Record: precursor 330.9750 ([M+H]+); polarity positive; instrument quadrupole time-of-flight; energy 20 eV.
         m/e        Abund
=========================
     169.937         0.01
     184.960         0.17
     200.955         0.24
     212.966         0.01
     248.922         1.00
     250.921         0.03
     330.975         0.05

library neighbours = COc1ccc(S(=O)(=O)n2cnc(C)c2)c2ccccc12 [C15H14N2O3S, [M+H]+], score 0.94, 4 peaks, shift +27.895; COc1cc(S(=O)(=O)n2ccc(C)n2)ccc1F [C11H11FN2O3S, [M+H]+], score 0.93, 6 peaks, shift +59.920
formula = C11H11BrN2O3S
fragments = 248.922 C7H6BrO3S+; 184.960 C7H6BrO+
smiles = COc1cc(Br)ccc1S(=O)(=O)n1ccc(C)n1
name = 1-(4-bromo-2-methoxybenzenesulfonyl)-3-methyl-1H-pyrazole
